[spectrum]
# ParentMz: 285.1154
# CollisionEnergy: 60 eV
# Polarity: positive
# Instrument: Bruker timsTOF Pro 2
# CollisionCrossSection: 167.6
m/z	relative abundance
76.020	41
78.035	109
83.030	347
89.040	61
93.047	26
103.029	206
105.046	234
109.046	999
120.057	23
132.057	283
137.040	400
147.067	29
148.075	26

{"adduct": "[M+H]+", "neutral_mass": "284.1073", "candidate_formulas": "C15H13FN4O (+2.8 ppm), C14H18ClFN2O (-3.7 ppm), C9H15F3N4O3 (-5.3 ppm), C12H23ClFO2P (-9.5 ppm); 31 CHNOPSFCl formulas within 10 ppm", "formula": "C15H13FN4O", "fragments": "137.040 C8H6FO+, 109.046 C7H6F+, 103.029 C6H3N2+", "diagnostic_ions": "109.046 = fluorobenzyl", "smiles": "C(NC(=O)c1cccc(C)c1F)c1nc2cccnc2[nH]1", "name": "2-fluoro-N-({3H-imidazo[4,5-b]pyridin-2-yl}methyl)-3-methylbenzamide"}
